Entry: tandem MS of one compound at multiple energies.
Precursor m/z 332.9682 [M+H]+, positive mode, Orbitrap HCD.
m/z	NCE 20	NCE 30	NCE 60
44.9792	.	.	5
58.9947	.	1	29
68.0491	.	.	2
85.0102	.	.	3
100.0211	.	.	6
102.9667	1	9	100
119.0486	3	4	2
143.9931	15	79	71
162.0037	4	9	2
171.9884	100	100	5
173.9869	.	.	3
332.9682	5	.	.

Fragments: 171.9884 C6H6NOS2+, 143.9931 C5H6NS2+, 58.9947 C2H3S+
Formula: C12H10Cl2N2OS2
Smiles: Cc1csc(SCC(=O)Nc2c(Cl)cccc2Cl)n1
